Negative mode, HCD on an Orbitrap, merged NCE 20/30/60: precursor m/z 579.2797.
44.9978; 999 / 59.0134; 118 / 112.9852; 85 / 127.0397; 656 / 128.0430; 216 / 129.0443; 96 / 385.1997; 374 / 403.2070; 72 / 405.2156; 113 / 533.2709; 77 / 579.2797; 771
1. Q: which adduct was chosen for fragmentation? [M+HCOO]-
2. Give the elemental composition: C29H42O9
3. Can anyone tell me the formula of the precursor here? C30H43O11-
4. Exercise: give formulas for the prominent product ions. 385.1997 C23H29O5-, 127.0397 C6H7O3-, 59.0134 C2H3O2-, 44.9978 CHO2-
5. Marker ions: 59.0134 = acetate or sugar cross-ring ion
6. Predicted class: Steroids and steroid derivatives
7. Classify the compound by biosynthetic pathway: Terpenoids; Steroids; Cardenolides
8. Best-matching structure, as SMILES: CC1OC(OC2CCC3(C=O)C4CCC5(C)C(C6=CC(=O)OC6)CCC5(O)C4CCC3(O)C2)CC(O)C1O
9. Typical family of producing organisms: Brassicaceae
